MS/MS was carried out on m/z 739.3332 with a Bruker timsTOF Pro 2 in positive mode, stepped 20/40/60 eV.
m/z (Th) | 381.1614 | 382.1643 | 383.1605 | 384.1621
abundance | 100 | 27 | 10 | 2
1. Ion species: [2M+Na]+
2. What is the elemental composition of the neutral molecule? C20H26N2O2S
